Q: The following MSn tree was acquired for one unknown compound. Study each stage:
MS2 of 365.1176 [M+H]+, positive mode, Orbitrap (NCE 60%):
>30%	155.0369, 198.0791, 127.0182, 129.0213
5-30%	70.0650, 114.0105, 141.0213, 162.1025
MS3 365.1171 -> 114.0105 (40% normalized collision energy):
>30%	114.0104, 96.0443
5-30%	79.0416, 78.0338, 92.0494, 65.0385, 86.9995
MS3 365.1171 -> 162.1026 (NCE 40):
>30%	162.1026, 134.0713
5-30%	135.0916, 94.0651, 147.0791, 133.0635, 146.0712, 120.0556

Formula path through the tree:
C17H19ClFN4O2+ -(C12H14FN3O2)-> C5H5ClN+
C17H19ClFN4O2+ -(C8H7ClFNO2)-> C9H12N3+
Question: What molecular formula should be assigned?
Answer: C17H18ClFN4O2
Question: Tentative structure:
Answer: Clc1cnccc1N1CCN(C(=O)Nc2ccc(OC)c(F)c2)CC1
